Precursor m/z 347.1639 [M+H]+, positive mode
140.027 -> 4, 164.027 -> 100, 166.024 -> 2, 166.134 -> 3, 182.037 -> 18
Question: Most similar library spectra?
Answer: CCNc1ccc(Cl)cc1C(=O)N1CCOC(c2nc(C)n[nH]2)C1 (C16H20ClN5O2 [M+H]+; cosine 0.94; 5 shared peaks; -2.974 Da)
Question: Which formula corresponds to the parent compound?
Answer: C18H23ClN4O
Question: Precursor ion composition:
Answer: C18H24ClN4O+
Question: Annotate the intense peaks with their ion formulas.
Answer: 182.037 C9H9ClNO+, 164.027 C9H7ClN+, 140.027 C7H7ClN+
Question: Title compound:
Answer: 4-chloro-N-ethyl-2-[4-(1-methyl-1H-pyrazol-5-yl)piperidine-1-carbonyl]aniline
Question: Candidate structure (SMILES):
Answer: CCNc1ccc(Cl)cc1C(=O)N1CCC(c2ccnn2C)CC1
Question: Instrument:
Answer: Bruker timsTOF Pro 2
Question: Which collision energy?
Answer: 40 eV
Question: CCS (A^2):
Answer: 174.0
